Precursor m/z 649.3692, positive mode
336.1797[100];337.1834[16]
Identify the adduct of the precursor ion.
[2M+Na]+
Provide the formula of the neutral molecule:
C17H23N5O
Which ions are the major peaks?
336.1797 C17H23N5NaO+
MS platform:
Bruker timsTOF Pro 2
Energy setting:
40 eV
CCS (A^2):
245.9
